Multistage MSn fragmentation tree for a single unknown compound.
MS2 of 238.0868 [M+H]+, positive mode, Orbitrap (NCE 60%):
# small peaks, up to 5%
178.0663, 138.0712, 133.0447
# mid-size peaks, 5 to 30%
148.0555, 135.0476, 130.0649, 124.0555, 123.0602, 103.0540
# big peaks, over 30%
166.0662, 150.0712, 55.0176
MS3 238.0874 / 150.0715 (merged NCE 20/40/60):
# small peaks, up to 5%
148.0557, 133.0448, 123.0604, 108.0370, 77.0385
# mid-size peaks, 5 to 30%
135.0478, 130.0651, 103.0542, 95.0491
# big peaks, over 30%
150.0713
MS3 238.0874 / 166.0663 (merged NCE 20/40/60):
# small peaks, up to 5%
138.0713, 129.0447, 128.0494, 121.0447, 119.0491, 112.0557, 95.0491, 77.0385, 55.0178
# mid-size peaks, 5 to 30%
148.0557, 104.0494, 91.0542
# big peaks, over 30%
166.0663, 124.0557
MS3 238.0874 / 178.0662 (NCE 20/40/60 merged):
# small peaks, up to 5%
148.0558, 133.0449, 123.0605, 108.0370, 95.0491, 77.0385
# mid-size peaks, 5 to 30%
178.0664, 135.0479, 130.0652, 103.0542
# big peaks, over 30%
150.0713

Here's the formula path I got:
C12H13FNO3+, minus C3H4O3 gives C9H9FN+
C12H13FNO3+, minus C3H4O2 gives C9H9FNO+
C12H13FNO3+, minus C2H4O2 gives C10H9FNO+
FORMULA: C12H12FNO3
SMILES: O=C(O)CCN1C(=O)CCc2cc(F)ccc21
